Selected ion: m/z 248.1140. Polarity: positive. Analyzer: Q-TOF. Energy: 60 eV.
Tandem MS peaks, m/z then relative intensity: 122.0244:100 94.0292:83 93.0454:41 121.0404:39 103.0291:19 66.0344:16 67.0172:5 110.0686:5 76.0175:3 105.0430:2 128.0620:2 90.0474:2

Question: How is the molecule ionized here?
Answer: [M+H]+
Question: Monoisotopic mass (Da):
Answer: 247.1069
Question: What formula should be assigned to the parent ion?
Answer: C11H14N5O2+
Question: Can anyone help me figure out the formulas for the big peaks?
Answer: 122.0244 C6H4NO2+; 121.0404 C6H5N2O+; 103.0291 C6H3N2+; 94.0292 C5H4NO+; 93.0454 C5H5N2+; 67.0172 C4H3O+; 66.0344 C4H4N+
Question: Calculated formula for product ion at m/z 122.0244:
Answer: C6H4NO2+
Question: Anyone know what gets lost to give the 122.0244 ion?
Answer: C5H10N4
Question: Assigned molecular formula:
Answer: C11H13N5O2
Question: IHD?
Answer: 8
Question: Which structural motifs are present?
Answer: amide, phenol, pyridine
Question: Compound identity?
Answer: 2-hydroxy-N-[3-(1H-1,2,4-triazol-1-yl)propyl]pyridine-3-carboxamide
Question: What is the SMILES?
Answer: O=C(NCCCn1cncn1)c1cccnc1O
